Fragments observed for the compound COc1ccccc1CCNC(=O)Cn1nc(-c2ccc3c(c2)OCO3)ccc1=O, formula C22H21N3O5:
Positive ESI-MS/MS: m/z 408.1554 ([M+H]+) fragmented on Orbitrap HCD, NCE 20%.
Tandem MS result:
strong (>30%): 257.056 [C13H9N2O4+]
medium (5-30%): 229.061 [C12H9N2O3+] 152.107 [C9H14NO+]
weak (<5%): 135.080 [C9H11O+]
